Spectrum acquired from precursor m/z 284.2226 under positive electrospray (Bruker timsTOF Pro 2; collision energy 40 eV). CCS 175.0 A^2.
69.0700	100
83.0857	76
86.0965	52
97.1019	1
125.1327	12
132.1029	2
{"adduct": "[M+H]+", "formula": "C16H29NO3", "smiles": "CC(C)CC(NC(=O)C1CCC(C(C)C)CC1)C(=O)O"}
